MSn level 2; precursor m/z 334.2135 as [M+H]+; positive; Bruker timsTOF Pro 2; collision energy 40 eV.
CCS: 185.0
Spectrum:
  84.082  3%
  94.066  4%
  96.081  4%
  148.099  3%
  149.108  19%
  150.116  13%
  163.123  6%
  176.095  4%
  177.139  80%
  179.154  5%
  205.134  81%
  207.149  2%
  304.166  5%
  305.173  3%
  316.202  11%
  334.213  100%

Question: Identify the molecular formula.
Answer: C18H27N3O3
Question: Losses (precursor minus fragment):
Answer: H2O (water) to 316.202
Question: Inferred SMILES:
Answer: CCC(C)c1nc(C)c(CC(=O)N2CCC(C)(C(=O)O)C2)c(C)n1
Question: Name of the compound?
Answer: 1-{2-[2-(butan-2-yl)-4,6-dimethylpyrimidin-5-yl]acetyl}-3-methylpyrrolidine-3-carboxylic acid
